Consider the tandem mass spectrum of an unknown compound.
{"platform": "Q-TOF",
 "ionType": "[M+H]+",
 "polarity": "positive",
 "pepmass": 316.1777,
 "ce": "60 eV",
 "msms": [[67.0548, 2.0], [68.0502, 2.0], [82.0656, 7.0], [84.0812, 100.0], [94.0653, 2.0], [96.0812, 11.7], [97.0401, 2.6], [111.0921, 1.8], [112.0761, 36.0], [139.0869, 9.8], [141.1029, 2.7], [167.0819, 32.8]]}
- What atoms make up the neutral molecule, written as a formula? C16H21N5O2
- Inferred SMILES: CNC(=O)NCC(=O)N1CCCC1Cn1cnc2ccccc21
